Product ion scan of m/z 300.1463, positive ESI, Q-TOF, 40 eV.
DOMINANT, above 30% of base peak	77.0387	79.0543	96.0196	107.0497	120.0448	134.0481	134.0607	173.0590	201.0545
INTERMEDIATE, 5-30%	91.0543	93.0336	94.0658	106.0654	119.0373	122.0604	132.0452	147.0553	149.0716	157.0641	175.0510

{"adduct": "[M+H]+", "formula": "C15H17N5O2", "smiles": "c1(-c2nc(-c3ccccc3OC)no2)cn(C(C)(C)C)nn1", "name": "5-(1-tert-butyl-1H-1,2,3-triazol-4-yl)-3-(2-methoxyphenyl)-1,2,4-oxadiazole"}
